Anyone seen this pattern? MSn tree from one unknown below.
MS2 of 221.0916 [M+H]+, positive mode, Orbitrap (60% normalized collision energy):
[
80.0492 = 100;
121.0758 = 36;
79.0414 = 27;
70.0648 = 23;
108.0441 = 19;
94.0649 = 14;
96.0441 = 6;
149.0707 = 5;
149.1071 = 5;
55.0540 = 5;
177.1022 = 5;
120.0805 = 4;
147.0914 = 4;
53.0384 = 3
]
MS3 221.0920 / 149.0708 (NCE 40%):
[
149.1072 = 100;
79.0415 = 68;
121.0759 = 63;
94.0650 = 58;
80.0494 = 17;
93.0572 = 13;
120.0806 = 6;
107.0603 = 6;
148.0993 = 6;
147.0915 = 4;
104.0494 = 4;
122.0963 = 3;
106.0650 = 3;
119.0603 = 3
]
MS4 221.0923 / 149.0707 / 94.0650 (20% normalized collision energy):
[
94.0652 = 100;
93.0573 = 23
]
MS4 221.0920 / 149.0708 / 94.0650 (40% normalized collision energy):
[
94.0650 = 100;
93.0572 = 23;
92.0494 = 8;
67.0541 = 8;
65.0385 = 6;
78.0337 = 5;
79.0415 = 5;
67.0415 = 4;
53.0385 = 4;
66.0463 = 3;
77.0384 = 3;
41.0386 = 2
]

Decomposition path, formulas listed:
C11H13N2O3+, minus C3H4O2 gives C8H9N2O+, minus C2HNO gives C6H8N+
C11H13N2O3+, minus C3H4O2 gives C8H9N2O+, minus C2HNO gives C6H8N+
FORMULA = C11H12N2O3
SMILES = O=C(O)C1CCCN1C(=O)c1ccncc1
